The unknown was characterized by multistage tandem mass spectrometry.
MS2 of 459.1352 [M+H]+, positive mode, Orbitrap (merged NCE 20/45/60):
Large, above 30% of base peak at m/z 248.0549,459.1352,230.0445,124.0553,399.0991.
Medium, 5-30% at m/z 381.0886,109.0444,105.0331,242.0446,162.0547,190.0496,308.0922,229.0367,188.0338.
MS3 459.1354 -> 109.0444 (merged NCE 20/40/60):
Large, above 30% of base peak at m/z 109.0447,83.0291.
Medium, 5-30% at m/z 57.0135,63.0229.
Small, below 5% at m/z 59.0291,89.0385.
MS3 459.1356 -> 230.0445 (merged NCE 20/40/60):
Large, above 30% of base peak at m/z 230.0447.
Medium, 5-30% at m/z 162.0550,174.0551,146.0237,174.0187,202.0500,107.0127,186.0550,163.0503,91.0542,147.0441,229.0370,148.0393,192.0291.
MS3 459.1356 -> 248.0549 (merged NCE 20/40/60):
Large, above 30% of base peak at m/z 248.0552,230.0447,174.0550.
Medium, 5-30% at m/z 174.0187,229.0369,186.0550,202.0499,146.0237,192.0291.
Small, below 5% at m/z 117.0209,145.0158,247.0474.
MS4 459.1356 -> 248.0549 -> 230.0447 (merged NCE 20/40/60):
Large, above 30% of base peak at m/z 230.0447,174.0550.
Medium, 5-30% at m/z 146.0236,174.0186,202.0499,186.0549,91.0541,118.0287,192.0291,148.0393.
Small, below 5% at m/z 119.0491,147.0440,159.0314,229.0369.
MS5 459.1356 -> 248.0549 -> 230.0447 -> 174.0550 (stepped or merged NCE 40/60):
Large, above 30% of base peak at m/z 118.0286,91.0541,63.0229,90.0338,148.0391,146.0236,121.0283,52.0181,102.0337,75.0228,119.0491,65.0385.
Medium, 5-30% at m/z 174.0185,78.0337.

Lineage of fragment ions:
C26H20FN2O5+ -(C14H12FNO)-> C12H8NO4+
What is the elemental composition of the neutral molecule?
C26H19FN2O5
SMILES:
O=C(Cn1cc(C(=O)c2ccccc2)c(=O)c2cc3c(cc21)OCCO3)Nc1ccc(F)cc1
